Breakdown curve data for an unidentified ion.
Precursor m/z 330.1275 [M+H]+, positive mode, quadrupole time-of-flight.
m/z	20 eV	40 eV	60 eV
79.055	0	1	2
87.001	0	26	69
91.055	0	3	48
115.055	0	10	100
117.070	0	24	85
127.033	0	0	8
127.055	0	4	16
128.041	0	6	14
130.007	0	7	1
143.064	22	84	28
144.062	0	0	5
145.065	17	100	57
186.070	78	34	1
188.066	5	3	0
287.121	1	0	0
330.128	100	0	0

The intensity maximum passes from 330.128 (C17H20N3O2S+) at low energy to 115.055 (C9H7+) at high energy.
1. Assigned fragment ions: 186.070 C7H12N3OS+, 145.065 C10H9O+, 143.064 C6H11N2S+, 128.041 C5H8N2S+, 127.055 C10H7+, 117.070 C9H9+, 115.055 C9H7+, 91.055 C7H7+
2. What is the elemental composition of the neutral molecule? C17H19N3O2S
3. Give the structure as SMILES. c1(C(C)NC(=O)c2snnc2C(C)(C)C)cc2ccccc2o1
4. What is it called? N-[1-(1-benzofuran-2-yl)ethyl]-4-tert-butyl-1,2,3-thiadiazole-5-carboxamide
